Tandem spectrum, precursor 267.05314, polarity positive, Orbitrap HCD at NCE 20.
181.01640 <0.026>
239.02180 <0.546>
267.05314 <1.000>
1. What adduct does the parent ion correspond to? [M+H]+
2. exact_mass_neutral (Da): 266.0458
3. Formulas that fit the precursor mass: C12H11ClN2O3 (+0.2 ppm), C7H12Cl2N6O (+3.4 ppm), C8H12FN2O5P (-3.5 ppm), C9H12ClFN2O4 (-4.1 ppm); 21 CHNOPSFCl formulas within 5 ppm
4. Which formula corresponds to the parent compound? C12H11ClN2O3
5. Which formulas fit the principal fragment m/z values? 239.02180 C10H8ClN2O3+
6. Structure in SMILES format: CCOC(=O)Cn1cnc2cc(Cl)ccc2c1=O
